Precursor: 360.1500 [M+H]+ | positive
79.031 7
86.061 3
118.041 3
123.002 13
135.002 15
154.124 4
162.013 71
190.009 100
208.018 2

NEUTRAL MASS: 359.1416
FORMULA: C17H21N5O2S
SMILES: CC1C(N2CCOCC2)CCN1C(=O)c1csc(-c2cnccn2)n1
INSTRUMENT: Bruker timsTOF Pro 2
COLLISION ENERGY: 60 eV
CCS: 188.8
